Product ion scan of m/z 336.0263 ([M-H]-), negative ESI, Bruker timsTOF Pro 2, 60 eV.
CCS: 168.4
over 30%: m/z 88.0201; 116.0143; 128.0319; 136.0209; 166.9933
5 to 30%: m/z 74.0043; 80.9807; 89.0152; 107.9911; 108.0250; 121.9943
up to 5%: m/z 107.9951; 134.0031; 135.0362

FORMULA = C14H9F2N3O3S
SMILES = s1cccc1-c1noc(=O)n1CC(=O)Nc1ccc(F)cc1F
NAME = N-(2,4-difluorophenyl)-2-[5-oxo-3-(thiophen-2-yl)-4,5-dihydro-1,2,4-oxadiazol-4-yl]acetamide
